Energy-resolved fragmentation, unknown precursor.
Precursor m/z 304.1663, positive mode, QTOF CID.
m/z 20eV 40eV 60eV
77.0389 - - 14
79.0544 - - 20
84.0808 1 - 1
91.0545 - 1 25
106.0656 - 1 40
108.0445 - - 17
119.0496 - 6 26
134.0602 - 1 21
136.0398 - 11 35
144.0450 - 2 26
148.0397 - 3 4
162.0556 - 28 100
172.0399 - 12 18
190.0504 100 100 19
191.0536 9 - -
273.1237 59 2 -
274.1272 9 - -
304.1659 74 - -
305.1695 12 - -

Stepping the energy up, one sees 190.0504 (C10H8NO3+) lose its lead to 162.0556 (C9H8NO2+).
Question: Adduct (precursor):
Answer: [M+H]+
Question: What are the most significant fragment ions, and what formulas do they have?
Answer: 273.1237 C15H17N2O3+, 190.0504 C10H8NO3+, 172.0399 C10H6NO2+, 162.0556 C9H8NO2+, 144.0450 C9H6NO+, 136.0398 C7H6NO2+, 134.0602 C8H8NO+, 119.0496 C8H7O+
Question: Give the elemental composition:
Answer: C16H21N3O3
Question: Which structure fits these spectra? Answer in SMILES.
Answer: CNC1CCCN(C(=O)c2cccc3c2OC(C)C(=O)N3)C1
